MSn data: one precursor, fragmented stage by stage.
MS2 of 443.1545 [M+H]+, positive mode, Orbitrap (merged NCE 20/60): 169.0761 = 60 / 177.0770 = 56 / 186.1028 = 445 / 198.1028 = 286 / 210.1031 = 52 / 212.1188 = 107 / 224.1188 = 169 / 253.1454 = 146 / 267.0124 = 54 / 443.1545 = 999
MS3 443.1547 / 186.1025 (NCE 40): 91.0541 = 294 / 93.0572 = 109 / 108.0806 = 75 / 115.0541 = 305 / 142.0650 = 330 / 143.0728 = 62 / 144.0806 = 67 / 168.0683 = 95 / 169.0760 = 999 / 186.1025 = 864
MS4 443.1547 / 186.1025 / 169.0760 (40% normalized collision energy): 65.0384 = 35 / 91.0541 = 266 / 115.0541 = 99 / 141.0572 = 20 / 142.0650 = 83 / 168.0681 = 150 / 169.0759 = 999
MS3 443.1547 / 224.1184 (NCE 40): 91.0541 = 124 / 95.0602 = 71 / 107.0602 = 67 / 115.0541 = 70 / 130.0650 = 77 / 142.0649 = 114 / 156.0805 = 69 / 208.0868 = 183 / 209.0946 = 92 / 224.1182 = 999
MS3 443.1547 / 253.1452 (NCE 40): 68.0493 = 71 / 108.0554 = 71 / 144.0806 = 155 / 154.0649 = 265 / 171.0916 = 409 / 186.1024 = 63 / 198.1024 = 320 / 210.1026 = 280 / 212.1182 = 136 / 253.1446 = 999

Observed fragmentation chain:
C22H24FN4O3S+, minus C11H12FNO3S gives C11H12N3+, minus H3N gives C11H9N2+
C22H24FN4O3S+, minus C8H10FNO3S gives C14H14N3+
C22H24FN4O3S+, minus C7H7FO3S gives C15H17N4+
1. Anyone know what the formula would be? C22H23FN4O3S
2. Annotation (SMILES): COc1ccc(F)cc1S(=O)(=O)N1CCN(c2ccc(-c3ccccc3C)nn2)CC1
